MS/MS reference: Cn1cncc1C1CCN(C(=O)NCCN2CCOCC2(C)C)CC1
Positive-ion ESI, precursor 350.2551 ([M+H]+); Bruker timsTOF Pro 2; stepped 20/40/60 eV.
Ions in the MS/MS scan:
350.256 100 C18H32N5O2+
235.156 89 C12H19N4O+
192.114 29 C10H14N3O+
166.134 26 C9H16N3+
185.129 23 C9H17N2O2+
113.071 18 C5H9N2O+
164.082 14 C8H10N3O+
174.103 11 C10H12N3+
